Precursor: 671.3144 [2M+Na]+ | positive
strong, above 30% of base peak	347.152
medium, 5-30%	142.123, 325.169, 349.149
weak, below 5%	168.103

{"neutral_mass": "324.1620", "formula": "C15H24N4O2S", "fragments": "142.123 C8H16NO+", "smiles": "CC(C)c1nnc(CNC(=O)N2CCCC2C2CCCO2)s1", "instrument": "Bruker timsTOF Pro 2", "collision_energy": "40 eV", "ccs": "257.9"}
